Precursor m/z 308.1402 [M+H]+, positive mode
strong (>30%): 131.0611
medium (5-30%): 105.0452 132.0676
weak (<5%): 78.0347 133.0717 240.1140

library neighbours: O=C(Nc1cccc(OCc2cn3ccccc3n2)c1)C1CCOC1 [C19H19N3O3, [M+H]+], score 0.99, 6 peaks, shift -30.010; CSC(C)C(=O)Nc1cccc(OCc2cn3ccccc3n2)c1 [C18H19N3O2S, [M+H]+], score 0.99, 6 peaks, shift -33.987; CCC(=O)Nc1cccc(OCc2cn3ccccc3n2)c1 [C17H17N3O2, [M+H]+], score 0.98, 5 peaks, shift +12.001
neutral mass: 307.1321
candidate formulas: C18H17N3O2 (+2.8 ppm), C8H15F2N9O2 (+4.1 ppm), C12H19F2N3O4 (-4.7 ppm); 31 CHNOPSFCl formulas within 10 ppm
formula: C18H17N3O2
fragments: 131.0611 C8H7N2+
smiles: c1c(NC(=O)C2CC2)cccc1OCc1cn2ccccc2n1
instrument: Bruker timsTOF Pro 2
collision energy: 40 eV
ccs: 169.4
